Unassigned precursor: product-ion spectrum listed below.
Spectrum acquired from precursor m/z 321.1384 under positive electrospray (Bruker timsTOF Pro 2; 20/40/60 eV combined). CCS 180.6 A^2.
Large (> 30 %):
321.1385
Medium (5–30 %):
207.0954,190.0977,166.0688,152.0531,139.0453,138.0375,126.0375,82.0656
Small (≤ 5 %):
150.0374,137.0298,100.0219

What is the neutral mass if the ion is [M+H]+? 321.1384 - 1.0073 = 320.1311 Da.
Formula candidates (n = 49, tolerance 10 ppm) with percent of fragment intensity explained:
C15H20N4O2S +1.3 ppm, 100%
C12H21FN4O3S -2.2 ppm, 87%
C13H25N2O3PS -3.8 ppm, 87%
Top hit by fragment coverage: C15H20N4O2S [+1.3 ppm, RDBE 8]
The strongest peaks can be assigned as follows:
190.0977 C10H12N3O+, loss of C5H9NOS
166.0688 C9H12NS+, loss of C6H9N3O2
152.0531 C8H10NS+, loss of C7H11N3O2
139.0453 C7H9NS+, loss of C8H12N3O2
138.0375 C7H8NS+, loss of C8H13N3O2
126.0375 C6H8NS+, loss of C9H13N3O2
82.0656 C5H8N+, loss of C10H13N3O2S
Fragment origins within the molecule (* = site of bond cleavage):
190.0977 *Cc1nc(O)cc(N2CCC(*)CC2)n1
166.0688 *CCC(CC*)c1ncc(C)s1
82.0656 *C1CCN(*)CC1
The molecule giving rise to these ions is COCc1nc(O)cc(N2CCC(c3ncc(C)s3)CC2)n1 (C15H20N4O2S).
